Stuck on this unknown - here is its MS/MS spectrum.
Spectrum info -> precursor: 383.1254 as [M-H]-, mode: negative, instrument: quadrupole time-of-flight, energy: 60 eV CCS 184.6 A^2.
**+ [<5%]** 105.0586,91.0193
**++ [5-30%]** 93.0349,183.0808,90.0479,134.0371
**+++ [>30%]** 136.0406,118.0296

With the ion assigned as [M-H]-, the free molecule has mass 383.1254 + 1.0073 = 384.1327.
Formula: C20H20N2O6, +1.4 ppm, RDBE 12 (one of 132 candidates at 10 ppm).
Interpreting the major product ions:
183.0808 C13H11O-, loss of C7H8N2O5
136.0406 C7H6NO2-, loss of C13H13NO4
118.0296 C7H4NO-, loss of C13H15NO5
93.0349 C6H5O-, loss of C14H14N2O5
90.0479 C7H6-, loss of C13H13N2O6
This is 4-{3-[(2-carbamoylphenoxy)methyl]benzoyl}morpholine-3-carboxylic acid (C20H20N2O6): c1ccc(C(N)=O)c(OCc2cccc(C(=O)N3CCOCC3C(=O)O)c2)c1
